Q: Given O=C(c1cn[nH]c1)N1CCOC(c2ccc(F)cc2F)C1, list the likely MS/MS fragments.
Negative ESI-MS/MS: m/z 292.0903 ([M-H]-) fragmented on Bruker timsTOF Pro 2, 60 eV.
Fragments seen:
(93.0151,100) C6H2F-|(126.0344,63)|(113.0201,39) C6H3F2-|(92.0251,28) C4H2N3-|(134.0404,26) C8H5FN-|(146.0406,24) C9H5FN-|(73.0085,14) C6H-|(67.0302,11) C3H3N2-
